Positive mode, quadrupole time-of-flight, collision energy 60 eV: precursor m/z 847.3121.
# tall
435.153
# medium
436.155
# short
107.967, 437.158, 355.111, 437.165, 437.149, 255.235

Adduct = [2M+Na]+
Neutral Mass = 412.1610
Formula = C20H23F3N2O4
